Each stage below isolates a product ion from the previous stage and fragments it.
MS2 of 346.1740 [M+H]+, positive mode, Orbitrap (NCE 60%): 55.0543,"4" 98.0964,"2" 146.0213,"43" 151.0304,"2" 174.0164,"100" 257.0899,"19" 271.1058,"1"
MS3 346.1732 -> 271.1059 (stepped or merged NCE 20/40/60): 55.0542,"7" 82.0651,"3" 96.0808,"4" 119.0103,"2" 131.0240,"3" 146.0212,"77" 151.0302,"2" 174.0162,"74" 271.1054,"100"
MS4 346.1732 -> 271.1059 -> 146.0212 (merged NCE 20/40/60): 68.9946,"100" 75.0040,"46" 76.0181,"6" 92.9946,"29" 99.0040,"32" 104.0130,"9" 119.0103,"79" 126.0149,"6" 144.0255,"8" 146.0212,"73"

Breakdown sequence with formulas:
C16H23F3N3O2+ -(C3H9NO)-> C13H14F3N2O+ -(C7H11NO)-> C6H3F3N+
1. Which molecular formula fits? C16H22F3N3O2
2. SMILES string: CC1CN(C(=O)c2ccncc2C(F)(F)F)CCN1CC(C)(C)O
